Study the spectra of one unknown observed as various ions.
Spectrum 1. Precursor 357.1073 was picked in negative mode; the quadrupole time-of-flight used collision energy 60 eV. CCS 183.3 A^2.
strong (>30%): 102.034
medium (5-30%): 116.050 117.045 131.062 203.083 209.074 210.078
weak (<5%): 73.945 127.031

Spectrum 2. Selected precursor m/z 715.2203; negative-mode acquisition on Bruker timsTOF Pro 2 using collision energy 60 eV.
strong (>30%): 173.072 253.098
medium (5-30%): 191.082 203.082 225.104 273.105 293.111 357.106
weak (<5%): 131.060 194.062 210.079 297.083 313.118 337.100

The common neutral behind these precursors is 358.1146 from 357.1073 as [M-H]-; 358.1138 from 715.2203 as [2M-H]-.
1. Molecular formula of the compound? C16H17F3N2O4
2. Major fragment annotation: from the [M-H]- precursor, 203.083 C11H11N2O2-; 117.045 C7H5N2-; 116.050 C8H6N-; 102.034 C7H4N-
3. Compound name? (3S,4S)-1-[4-(acetamidomethyl)benzoyl]-4-(trifluoromethyl)pyrrolidine-3-carboxylic acid
4. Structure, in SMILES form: CC(=O)NCc1ccc(C(=O)N2CC(C(=O)O)C(C(F)(F)F)C2)cc1
